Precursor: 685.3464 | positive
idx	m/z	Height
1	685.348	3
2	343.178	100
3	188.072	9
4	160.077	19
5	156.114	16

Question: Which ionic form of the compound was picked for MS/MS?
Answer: [2M+H]+
Question: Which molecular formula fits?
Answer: C18H22N4O3
Question: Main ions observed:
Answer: 343.178 C18H23N4O3+, 188.072 C11H10NO2+, 160.077 C10H10NO+, 156.114 C7H14N3O+
Question: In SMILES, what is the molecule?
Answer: COc1ccc2[nH]cc(CC(=O)N3CCC4C(C3)NC(=O)N4C)c2c1
Question: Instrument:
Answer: Bruker timsTOF Pro 2
Question: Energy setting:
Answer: 20/40/60 eV combined
Question: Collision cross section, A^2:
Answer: 236.5
